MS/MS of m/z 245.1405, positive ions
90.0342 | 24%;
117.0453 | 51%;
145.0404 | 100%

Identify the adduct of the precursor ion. [M+H]+. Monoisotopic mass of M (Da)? 244.1324. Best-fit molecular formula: C13H16N4O. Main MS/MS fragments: 145.0404 C8H5N2O+, 117.0453 C7H5N2+. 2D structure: CC1CNCCN1C(=O)c1cccc2cn[nH]c12. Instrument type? Bruker timsTOF Pro 2. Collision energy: 40 eV.
